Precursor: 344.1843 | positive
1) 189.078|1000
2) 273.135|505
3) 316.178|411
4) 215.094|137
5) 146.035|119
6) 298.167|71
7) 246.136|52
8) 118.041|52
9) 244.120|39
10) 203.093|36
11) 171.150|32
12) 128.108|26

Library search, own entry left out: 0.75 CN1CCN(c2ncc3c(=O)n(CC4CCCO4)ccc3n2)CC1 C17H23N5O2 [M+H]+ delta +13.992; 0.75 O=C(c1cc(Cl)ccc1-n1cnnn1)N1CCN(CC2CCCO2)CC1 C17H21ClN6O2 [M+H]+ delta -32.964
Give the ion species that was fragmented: [M+H]+
What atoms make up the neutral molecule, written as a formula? C16H21N7O2
Annotate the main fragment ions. 171.150 C9H19N2O+
For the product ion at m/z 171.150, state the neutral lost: C7H3N5O
Enter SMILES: O=C(c1ccc(-n2cnnn2)cn1)N1CCN(CC2CCOC2)CC1
Instrument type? Bruker timsTOF Pro 2
CE: 20 eV
CCS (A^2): 189.5
